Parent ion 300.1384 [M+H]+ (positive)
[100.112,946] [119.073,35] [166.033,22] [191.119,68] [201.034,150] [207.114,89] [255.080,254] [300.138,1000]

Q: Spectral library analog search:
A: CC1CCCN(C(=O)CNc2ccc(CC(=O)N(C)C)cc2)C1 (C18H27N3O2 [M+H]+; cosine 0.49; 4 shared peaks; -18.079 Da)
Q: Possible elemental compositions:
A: C13H21N3O3S (+2.5 ppm), C11H26NO4PS (-3.0 ppm), C9H20F2N5O2P (-3.8 ppm), C16H17F4N (+4.7 ppm); 30 CHNOPSFCl formulas within 10 ppm
Q: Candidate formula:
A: C13H21N3O3S
Q: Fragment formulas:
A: 255.080 C11H15N2O3S+, 201.034 C7H9N2O3S+, 191.119 C11H15N2O+, 100.112 C6H14N+
Q: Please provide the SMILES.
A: C=C(C)CN(CC)C(=O)c1cc(S(=O)(=O)N(C)C)c[nH]1
Q: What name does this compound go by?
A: 4-(dimethylsulfamoyl)-N-ethyl-N-(2-methylprop-2-en-1-yl)-1H-pyrrole-2-carboxamide
Q: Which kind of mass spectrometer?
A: Bruker timsTOF Pro 2
Q: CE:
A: 20 eV
Q: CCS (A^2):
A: 172.9
